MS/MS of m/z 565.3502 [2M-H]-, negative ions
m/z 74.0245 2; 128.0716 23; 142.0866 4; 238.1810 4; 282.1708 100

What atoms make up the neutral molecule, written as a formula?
C15H25NO4
Which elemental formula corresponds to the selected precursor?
C30H49N2O8-
Note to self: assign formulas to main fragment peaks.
282.1708 C15H24NO4-; 142.0866 C7H12NO2-; 128.0716 C6H10NO2-
Substructures:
carboxylic acid; amide; piperidine
What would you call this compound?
1-{2-[(3-methylcyclohexyl)oxy]acetyl}piperidine-4-carboxylic acid
Structure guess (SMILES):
CC1CCCC(OCC(=O)N2CCC(C(=O)O)CC2)C1
Instrument:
Bruker timsTOF Pro 2
Energy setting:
60 eV
Collision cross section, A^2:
246.1
